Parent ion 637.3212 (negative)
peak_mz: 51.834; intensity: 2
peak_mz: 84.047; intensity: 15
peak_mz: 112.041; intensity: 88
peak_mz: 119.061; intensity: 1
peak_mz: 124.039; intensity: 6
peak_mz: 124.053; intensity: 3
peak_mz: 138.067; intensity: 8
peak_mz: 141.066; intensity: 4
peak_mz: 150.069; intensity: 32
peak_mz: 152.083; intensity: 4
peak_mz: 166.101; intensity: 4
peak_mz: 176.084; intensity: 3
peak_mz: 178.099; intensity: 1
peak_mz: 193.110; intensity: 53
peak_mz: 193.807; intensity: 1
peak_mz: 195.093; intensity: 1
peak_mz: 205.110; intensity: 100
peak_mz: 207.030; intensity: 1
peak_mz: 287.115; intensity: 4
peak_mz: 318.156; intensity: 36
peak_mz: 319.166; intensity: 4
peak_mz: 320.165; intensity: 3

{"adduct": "[2M-H]-", "neutral_mass": "319.1644", "formula": "C15H21N5O3", "groups": "amide, lactam, imidazole", "smiles": "CNC(=O)C1CC(=O)N(C2CN(C(=O)c3nc(C)[nH]c3C)C2)C1", "instrument": "Bruker timsTOF Pro 2", "collision_energy": "60 eV", "ccs": "245.4"}
